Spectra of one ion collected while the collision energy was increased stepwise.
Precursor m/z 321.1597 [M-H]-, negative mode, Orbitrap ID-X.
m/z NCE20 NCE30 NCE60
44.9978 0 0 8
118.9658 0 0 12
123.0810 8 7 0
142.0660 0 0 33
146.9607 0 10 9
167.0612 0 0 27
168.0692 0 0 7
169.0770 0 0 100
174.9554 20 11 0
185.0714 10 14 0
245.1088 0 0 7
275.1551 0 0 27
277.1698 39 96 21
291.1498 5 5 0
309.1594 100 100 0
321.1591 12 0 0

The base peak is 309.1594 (C19H21N2O2-) when the collision energy is low and 169.0770 (C11H9N2-) when it is high.
Annotated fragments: 309.1594 C19H21N2O2-; 277.1698 C19H21N2-; 275.1551 C19H19N2-; 169.0770 C11H9N2-; 167.0612 C11H7N2-; 142.0660 C10H8N-. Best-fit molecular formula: C20H22N2O2. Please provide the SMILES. CCC12C=C(C(=O)O)n3c4c(c5ccccc53)CCN(CCC1)C42. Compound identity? Apovincaminic acid.
